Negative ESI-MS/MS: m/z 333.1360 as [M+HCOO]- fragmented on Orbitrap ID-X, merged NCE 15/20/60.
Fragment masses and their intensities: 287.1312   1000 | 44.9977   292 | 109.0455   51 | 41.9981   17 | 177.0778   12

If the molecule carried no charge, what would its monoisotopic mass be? 288.1386
State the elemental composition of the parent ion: C16H18FN4O3-
For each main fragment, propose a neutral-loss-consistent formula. 287.1312 C15H16FN4O-; 109.0455 C7H6F-
Label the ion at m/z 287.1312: C15H16FN4O-
Which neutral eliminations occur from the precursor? CH2O2 (formic acid from the adduct) to 287.1312
MolecularFormula: C15H17FN4O
How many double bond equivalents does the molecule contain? 9
Which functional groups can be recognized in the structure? amide, benzene ring, aryl fluoride
Connectivity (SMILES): Cc1nc2n(n1)CC(NC(=O)Cc1ccc(F)cc1)CC2
